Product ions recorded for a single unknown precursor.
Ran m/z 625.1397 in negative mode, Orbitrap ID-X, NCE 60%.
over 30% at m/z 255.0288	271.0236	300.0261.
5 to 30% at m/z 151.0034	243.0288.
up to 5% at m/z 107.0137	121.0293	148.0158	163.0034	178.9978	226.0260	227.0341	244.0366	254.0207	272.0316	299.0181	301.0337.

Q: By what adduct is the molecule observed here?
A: [M-H]-
Q: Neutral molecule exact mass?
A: 626.1483
Q: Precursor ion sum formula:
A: C27H29O17-
Q: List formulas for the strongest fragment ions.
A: 300.0261 C15H8O7-; 271.0236 C14H7O6-; 255.0288 C14H7O5-; 254.0207 C14H6O5-; 151.0034 C7H3O4-
Q: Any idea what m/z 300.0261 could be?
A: C15H8O7-
Q: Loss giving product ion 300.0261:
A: C12H21O10
Q: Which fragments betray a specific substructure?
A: 151.0034 = flavonoid A-ring RDA ion (1,3A-)
Q: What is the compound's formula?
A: C27H30O17
Q: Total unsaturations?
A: 13
Q: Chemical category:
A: Flavonoid glycosides
Q: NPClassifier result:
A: Shikimates and Phenylpropanoids / Flavonoids / Flavonols
Q: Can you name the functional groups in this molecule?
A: phenol, alcohol, glycoside, benzene ring
Q: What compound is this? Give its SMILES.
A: Oc1cc(O)c2c(=O)c(OC3OC(CO)C(O)C(O)C3OC3OC(CO)C(O)C(O)C3O)c(-c3ccc(O)c(O)c3)oc2c1
Q: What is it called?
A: Baimaside
Q: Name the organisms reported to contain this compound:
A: Equisetum arvense, Warburgia stuhlmannii, Thevetia peruviana, Ranunculus peltatus, among others
